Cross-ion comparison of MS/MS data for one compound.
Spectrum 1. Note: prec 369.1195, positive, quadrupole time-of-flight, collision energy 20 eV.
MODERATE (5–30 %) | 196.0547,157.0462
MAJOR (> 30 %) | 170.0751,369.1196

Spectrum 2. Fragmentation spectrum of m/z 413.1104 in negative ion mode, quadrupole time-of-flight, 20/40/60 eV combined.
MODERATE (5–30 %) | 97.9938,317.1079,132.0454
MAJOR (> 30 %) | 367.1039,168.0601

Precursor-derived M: 368.1122 from 369.1195 as [M+H]+, 368.1122 from 413.1104 as [M+HCOO]-.
Q: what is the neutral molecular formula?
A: C16H18F2N4O2S
Q: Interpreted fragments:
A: from the [M+H]+ precursor, 170.0751 C7H12N3S+; 157.0462 C8H7F2O+
Q: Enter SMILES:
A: O=C(NCc1ccccc1OC(F)F)N1CCN(c2nccs2)CC1
